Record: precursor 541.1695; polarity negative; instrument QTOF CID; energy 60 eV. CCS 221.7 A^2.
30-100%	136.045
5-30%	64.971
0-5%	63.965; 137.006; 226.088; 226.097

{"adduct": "[2M-H]-", "formula": "C12H17NO4S", "groups": "carboxylic acid; sulfonamide; benzene ring", "smiles": "OC(=O)c1ccc(C)c(S(=O)(=O)N(CC)CC)c1", "name": "3-(diethylsulfamoyl)-4-methylbenzoic acid"}
